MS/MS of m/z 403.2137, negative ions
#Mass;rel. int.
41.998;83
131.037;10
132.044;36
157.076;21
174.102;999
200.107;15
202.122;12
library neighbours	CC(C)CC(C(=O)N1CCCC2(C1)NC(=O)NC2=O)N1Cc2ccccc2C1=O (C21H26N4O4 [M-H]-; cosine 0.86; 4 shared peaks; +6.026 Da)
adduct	[M-H]-
candidate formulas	C24H28N4O2 (-0.6 ppm), C20H37Cl2F3 (-3.6 ppm), C12H31F2N8O3P (-3.7 ppm); 37 CHNOPSFCl formulas within 5 ppm
formula	C24H28N4O2
fragments	41.998 CNO-
diagnostic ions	41.998 = cyanate
smiles	CC(C)CC(C(=O)NCCCc1nc2ccccc2[nH]1)N1Cc2ccccc2C1=O
instrument	Orbitrap ID-X
collision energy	NCE 45%
